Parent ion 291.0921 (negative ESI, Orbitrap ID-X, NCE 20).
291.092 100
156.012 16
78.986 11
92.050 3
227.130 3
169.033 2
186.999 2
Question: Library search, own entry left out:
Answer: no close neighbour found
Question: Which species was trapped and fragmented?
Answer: [M-H]-
Question: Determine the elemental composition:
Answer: C13H16N4O2S
Question: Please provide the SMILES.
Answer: CCc1cc(NCc2ccc(S(C)(=O)=O)nc2)ncn1
